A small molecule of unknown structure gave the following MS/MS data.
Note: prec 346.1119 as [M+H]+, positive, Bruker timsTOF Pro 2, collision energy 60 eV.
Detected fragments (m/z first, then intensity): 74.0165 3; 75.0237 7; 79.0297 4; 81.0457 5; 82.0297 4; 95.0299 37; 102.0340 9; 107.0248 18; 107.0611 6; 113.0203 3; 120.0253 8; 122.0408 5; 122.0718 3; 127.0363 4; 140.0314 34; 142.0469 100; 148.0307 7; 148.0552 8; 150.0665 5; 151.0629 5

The [M+H]+ assignment implies a neutral mass of 346.1119 - 1.0073 = 345.1046 Da.
Elemental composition C16H13F2N5O2 (+2.6 ppm, RDBE 12), picked from 73 formulas within 10 ppm.
Product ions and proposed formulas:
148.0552 C9H7FN+, loss of C7H7FN4O2
142.0469 C7H6F2N+, loss of C9H8N4O2
140.0314 C7H4F2N+, loss of C9H10N4O2
127.0363 C7H5F2+, loss of C9H9N5O2
113.0203 C6H3F2+, loss of C10H11N5O2
102.0340 C7H4N+, loss of C9H10F2N4O2
Structure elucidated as Fc1cccc(F)c1N1CCC(Nc2ncnc3onc(C)c23)C1=O; its formula is C16H13F2N5O2.
Stereochemistry: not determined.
